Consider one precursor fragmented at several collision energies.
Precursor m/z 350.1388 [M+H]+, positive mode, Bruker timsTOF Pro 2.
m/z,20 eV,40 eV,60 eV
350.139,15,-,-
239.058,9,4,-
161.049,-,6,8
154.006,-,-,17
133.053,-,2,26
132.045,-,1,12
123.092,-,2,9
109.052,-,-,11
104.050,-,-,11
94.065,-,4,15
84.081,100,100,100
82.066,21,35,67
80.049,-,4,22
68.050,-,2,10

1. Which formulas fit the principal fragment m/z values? 154.006 C7H5ClNO+, 132.045 C8H6NO+, 104.050 C7H6N+, 84.081 C5H10N+, 82.066 C5H8N+, 68.050 C4H6N+
2. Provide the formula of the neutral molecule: C16H20ClN5O2
3. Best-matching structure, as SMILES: CCOc1c(Cl)cccc1NC(=O)c1cn(C2CCNCC2)nn1
4. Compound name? N-(3-chloro-2-ethoxyphenyl)-1-(piperidin-4-yl)-1H-1,2,3-triazole-4-carboxamide
